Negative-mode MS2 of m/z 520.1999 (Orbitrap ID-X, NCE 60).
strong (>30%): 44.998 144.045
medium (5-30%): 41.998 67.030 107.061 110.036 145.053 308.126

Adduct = [M+HCOO]-
Formula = C26H26FN5O3
Diagnostic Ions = 41.998 = cyanate
Groups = amide, lactam, methoxy, benzene ring, indole, pyrazole, aryl fluoride
Smiles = COc1ccc2[nH]cc(CCNC(=O)c3cc4n(n3)CCCN(Cc3ccc(F)cc3)C4=O)c2c1
